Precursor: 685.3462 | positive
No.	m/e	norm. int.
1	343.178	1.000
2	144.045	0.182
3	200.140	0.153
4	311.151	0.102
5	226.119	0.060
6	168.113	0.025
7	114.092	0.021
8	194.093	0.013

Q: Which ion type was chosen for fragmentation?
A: [2M+H]+
Q: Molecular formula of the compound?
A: C18H22N4O3
Q: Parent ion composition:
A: C36H45N8O6+
Q: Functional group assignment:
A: amide, methoxy, urea, benzene ring, indole, piperidine
Q: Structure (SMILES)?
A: c12ccccc1[nH]c(C(=O)N1CCC3C(C1)NC(=O)N3CCOC)c2
Q: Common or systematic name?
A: (3aR,7aS)-5-(1H-indole-2-carbonyl)-1-(2-methoxyethyl)-octahydro-1H-imidazo[4,5-c]pyridin-2-one
Q: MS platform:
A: Bruker timsTOF Pro 2
Q: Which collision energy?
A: stepped 20/40/60 eV
Q: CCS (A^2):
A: 253.6
